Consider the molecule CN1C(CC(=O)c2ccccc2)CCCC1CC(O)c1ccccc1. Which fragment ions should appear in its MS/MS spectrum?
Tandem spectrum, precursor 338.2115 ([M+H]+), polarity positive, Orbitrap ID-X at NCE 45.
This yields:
96.0803 (999, C6H10N+), 98.0960 (216, C6H12N+), 105.0331 (119, C7H5O+), 200.1431 (135, C14H18N+), 216.1381 (189, C14H18NO+), 218.1538 (112, C14H20NO+), 338.2117 (21, C22H28NO2+)
